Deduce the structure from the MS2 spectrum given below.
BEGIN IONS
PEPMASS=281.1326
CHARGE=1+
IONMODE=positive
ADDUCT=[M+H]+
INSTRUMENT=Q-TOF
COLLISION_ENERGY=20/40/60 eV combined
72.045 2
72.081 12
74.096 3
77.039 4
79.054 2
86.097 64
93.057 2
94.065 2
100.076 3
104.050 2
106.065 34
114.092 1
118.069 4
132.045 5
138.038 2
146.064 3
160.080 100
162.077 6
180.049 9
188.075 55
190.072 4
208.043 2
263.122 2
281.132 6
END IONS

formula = C14H20N2O2S
smiles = CCN(CC)C(=O)CSCC(=O)Nc1ccccc1
